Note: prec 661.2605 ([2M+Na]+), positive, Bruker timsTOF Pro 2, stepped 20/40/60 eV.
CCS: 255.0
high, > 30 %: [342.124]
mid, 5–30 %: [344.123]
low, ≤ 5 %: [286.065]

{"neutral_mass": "319.1354", "formula": "C16H21N3O2S", "precursor_ion": "C32H42N6NaO4S2+"}
